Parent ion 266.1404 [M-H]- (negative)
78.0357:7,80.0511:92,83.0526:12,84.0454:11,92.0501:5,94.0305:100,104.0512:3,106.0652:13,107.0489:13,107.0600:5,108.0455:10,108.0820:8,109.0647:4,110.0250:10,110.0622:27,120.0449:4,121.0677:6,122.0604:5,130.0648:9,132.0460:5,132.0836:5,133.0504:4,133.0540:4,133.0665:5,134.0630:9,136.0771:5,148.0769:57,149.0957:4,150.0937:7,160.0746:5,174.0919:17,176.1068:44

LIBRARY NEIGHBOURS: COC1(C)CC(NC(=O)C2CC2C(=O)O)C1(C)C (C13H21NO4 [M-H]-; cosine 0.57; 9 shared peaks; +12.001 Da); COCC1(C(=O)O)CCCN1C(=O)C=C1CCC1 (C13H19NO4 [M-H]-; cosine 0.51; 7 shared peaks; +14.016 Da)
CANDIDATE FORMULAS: C14H21NO4 (+2.3 ppm), C12H23F2NOS (+3.1 ppm), C12H18FN5O (-7.0 ppm); 12 CHNOPSFCl formulas within 10 ppm
FORMULA: C14H21NO4
PRECURSOR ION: C14H20NO4-
SMILES: CCOC1CC(NC(=O)C2CC2C(=O)O)C12CCC2
NAME: 2-({3-ethoxyspiro[3.3]heptan-1-yl}carbamoyl)cyclopropane-1-carboxylic acid
INSTRUMENT: Bruker timsTOF Pro 2
COLLISION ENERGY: 40 eV
CCS: 168.6
